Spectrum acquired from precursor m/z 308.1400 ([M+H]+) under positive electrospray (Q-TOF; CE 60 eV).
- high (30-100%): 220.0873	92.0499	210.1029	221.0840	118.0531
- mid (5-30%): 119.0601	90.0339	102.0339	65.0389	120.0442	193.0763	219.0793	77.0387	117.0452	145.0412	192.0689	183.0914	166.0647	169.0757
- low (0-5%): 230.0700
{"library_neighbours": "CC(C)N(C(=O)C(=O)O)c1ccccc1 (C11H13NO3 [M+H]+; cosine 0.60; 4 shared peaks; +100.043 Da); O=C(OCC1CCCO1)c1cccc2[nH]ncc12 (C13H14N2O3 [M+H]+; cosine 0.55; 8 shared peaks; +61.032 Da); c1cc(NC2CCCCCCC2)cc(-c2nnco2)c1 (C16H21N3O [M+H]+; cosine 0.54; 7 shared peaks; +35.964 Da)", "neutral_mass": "307.1321", "candidate_formulas": "C13H20F3N3S (-0.9 ppm), C10H19ClFN7O (+1.2 ppm), C18H17N3O2 (+2.1 ppm), C15H21ClF3N (+4.1 ppm), C11H22N3O5P (+9.8 ppm); 31 CHNOPSFCl formulas within 10 ppm", "formula": "C18H17N3O2", "fragments": "220.0873 C14H10N3+; 210.1029 C13H12N3+; 92.0499 C6H6N+", "smiles": "c1cccc(NC(=O)C(C)C)c1-c1nc2ccccc2[nH]c1=O"}
